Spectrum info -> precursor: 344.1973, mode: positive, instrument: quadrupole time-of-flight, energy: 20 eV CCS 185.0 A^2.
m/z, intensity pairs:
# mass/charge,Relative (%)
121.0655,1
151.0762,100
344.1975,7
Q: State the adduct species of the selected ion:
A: [M+H]+
Q: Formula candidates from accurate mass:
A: C19H25N3O3 (+1.3 ppm), C11H30ClN7OS (-6.1 ppm), C14H31F2N3S2 (-7.9 ppm), C12H30N3O6P (+8.2 ppm); 38 CHNOPSFCl formulas within 10 ppm
Q: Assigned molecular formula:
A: C19H25N3O3
Q: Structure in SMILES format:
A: COc1ccc(CNc2cccnc2N2CCC(O)CC2)c(OC)c1
